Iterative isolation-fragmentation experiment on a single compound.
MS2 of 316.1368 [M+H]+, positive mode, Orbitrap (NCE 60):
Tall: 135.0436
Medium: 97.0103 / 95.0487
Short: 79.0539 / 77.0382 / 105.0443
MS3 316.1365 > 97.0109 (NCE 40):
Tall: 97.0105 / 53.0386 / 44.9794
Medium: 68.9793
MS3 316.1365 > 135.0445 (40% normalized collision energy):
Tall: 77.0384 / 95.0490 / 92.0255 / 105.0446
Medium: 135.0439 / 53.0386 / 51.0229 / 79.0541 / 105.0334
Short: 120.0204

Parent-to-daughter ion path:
C18H22NO2S+ -(C13H17NO2)-> C5H5S+
C18H22NO2S+ -(C10H15NS)-> C8H7O2+
Formula	C18H21NO2S
Smiles	COc1ccccc1C(=O)NCC1(c2ccsc2)CCCC1
